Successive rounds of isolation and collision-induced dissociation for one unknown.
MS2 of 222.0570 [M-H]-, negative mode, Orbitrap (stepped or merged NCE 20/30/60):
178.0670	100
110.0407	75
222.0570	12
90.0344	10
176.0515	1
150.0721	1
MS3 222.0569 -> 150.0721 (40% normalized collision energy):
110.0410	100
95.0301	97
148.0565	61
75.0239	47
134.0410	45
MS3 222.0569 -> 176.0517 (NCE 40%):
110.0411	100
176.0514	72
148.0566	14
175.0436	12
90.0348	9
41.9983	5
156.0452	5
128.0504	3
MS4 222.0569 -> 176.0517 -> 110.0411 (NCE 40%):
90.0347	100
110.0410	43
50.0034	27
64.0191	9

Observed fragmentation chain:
C11H9FNO3- -(C2O3)-> C9H9FN-
C11H9FNO3- -(CH2O2)-> C10H7FNO- -(C4H2O)-> C6H5FN-
Q: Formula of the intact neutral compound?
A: C11H10FNO3
Q: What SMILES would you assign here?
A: O=C(O)C1(C(=O)Nc2cccc(F)c2)CC1
